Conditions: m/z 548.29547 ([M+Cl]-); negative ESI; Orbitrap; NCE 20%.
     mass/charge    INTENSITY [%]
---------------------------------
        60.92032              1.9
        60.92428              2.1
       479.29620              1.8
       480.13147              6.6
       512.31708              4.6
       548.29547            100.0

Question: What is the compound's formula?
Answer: C29H41F2N5O
Question: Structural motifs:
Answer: amide; tertiary amine; benzene ring; piperidine; pyrrolidine
Question: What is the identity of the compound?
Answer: Maraviroc
Question: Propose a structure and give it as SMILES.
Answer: C(C)(C)c1nnc(C)n1C1CC2CCC(C1)N2CCC(NC(=O)C1CCC(F)(F)CC1)c1ccccc1
